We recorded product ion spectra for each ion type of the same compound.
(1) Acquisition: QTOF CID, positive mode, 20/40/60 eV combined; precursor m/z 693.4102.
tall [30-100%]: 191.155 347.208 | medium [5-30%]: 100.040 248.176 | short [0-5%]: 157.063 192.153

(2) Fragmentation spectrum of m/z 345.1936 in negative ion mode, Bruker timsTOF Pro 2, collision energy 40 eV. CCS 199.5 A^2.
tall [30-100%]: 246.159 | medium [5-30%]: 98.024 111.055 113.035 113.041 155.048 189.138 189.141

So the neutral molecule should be 346.2015 from 693.4102 as [2M+H]+, 346.2009 from 345.1936 as [M-H]-.
Q: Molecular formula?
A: C18H26N4O3
Q: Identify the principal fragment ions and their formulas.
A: from the [2M+H]+ precursor, 347.208 C18H27N4O3+; 248.176 C14H22N3O+; 191.155 C12H19N2+; 157.063 C6H9N2O3+; 100.040 C4H6NO2+
Q: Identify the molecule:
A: N-({[3-(azepan-1-yl)phenyl]carbamoyl}methyl)-2-acetamidoacetamide
Q: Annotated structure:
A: CC(=O)NCC(=O)NCC(=O)Nc1cccc(N2CCCCCC2)c1
